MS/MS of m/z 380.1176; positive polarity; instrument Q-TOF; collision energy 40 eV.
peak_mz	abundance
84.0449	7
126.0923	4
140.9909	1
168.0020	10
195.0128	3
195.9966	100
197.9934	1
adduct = [M+H]+
neutral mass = 379.1099
formula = C18H19ClFN3O3
smiles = Cc1onc(-c2c(F)cccc2Cl)c1C(=O)NC1CCN(C(C)C)C1=O
